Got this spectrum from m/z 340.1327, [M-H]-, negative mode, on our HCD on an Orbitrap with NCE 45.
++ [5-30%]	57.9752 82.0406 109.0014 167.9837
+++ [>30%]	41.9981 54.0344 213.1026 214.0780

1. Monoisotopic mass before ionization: 341.1400
2. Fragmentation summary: 214.0780 C12H9FN3-, 82.0406 C3H4N3-, 54.0344 C3H4N-, 41.9981 CNO-
3. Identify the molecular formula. C16H16FN7O
4. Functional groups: amide; benzene ring; aryl fluoride
5. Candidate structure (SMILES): Cn1nncc1C(=O)NC1CCc2nnc(-c3ccc(F)cc3)n2C1
